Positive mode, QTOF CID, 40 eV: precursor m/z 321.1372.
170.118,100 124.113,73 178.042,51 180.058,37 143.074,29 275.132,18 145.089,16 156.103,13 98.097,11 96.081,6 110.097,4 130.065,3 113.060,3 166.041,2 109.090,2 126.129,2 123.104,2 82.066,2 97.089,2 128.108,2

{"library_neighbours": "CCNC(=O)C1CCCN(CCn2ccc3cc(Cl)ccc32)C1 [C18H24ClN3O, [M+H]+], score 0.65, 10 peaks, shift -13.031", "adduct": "[M+H]+", "formula": "C17H21ClN2O2", "groups": "carboxylic acid, tertiary amine, benzene ring, indole, piperidine, aryl chloride", "smiles": "OC(=O)C1(C)CCCN(CCn2ccc3cc(Cl)ccc32)C1"}
